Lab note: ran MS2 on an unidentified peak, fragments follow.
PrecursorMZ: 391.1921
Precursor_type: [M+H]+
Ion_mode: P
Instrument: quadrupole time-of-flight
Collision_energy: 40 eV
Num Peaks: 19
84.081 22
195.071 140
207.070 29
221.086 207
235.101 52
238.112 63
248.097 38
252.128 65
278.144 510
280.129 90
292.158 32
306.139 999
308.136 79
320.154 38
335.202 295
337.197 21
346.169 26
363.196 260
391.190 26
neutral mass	390.1838
fragments	335.202 C16H27N6S+, 306.139 C14H20N5OS+, 278.144 C13H20N5S+
formula	C18H26N6O2S
groups	lactam, aniline nitrogen, thioether, piperazine, pyrimidine
smiles	CCC1C(=O)NCCN1c1nc2c(c(N3CCNC(=O)C3CC)n1)SCC2
name	3-ethyl-4-[4-(2-ethyl-3-oxopiperazin-1-yl)-6H,7H-thieno[3,2-d]pyrimidin-2-yl]piperazin-2-one
